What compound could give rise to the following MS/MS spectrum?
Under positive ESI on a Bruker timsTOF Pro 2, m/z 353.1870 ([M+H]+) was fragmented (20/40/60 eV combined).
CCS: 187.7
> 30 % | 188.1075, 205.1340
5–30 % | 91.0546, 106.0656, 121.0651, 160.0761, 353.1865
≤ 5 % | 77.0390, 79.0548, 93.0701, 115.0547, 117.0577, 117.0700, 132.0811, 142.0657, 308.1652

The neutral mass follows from [M+H]+ as 353.1870 - 1.0073 = 352.1797 Da.
Considering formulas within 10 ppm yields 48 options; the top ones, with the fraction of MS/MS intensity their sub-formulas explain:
C18H25FN2O4 -0.3 ppm, 98%
C14H24N8OS +1.0 ppm, 100%
C21H24N2O3 +2.9 ppm, 100%
Tie-break: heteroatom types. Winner C21H24N2O3 (+2.9 ppm, RDBE 11); runner-up C14H24N8OS needs more element kinds.
MS2 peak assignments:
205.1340 C12H17N2O+, loss of C9H8O2
188.1075 C12H14NO+, loss of C9H11NO2
160.0761 C10H10NO+, loss of C11H15NO2
132.0811 C9H10N+, loss of C12H15NO3
121.0651 C8H9O+, loss of C13H16N2O2
106.0656 C7H8N+, loss of C14H17NO3
91.0546 C7H7+, loss of C14H18N2O3; benzyl/tropylium
Which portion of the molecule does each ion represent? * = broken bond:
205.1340 *NCc1cccc(NC(=O)C2CCC2)c1
188.1075 *Cc1cccc(NC(=O)C2CCC2)c1
121.0651 *Cc1ccccc1OC
This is N-(3-{[2-(2-methoxyphenyl)acetamido]methyl}phenyl)cyclobutanecarboxamide (C21H24N2O3): COc1ccccc1CC(=O)NCc1cccc(NC(=O)C2CCC2)c1
